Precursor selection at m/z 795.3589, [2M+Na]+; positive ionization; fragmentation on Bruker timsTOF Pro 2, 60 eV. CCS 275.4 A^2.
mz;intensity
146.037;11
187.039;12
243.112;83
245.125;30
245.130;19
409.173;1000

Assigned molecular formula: C21H26N2O5
Compound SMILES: COc1ccccc1OCC(=O)N1CCC(NC(=O)c2cc(C)oc2C)CC1
Can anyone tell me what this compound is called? N-{1-[2-(2-methoxyphenoxy)acetyl]piperidin-4-yl}-2,5-dimethylfuran-3-carboxamide
